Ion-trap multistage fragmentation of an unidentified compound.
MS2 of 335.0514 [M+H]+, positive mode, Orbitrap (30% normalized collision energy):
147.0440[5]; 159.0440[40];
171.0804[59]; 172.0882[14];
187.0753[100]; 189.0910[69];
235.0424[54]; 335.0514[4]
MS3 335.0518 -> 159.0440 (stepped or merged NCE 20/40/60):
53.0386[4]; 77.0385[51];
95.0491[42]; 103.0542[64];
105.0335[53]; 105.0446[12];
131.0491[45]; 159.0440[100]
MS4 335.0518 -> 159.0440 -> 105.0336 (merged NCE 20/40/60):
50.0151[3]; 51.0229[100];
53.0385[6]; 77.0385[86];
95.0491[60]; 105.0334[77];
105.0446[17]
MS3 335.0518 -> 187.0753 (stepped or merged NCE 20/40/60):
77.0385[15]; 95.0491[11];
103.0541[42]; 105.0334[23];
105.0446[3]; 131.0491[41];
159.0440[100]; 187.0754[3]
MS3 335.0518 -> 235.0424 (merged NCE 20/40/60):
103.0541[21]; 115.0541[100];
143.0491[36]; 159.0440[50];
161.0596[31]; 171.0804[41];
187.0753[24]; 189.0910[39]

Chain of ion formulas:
C15H15N2O3S2+ -(C3H4N2S)-> C12H11O3S+
What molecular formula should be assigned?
C15H14N2O3S2
Connectivity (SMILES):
S(=O)(=O)(Nc1nccs1)c1ccc(OCC)c2ccccc12
